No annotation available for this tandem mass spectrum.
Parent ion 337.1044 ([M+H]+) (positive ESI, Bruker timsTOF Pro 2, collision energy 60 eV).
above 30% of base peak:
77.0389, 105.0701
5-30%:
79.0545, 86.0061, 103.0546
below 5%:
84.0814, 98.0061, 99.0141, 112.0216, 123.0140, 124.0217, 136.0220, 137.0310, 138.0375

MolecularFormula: C16H20N2O2S2. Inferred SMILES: O=S(=O)(CCc1ccccc1)N1CCCCC1c1nccs1.
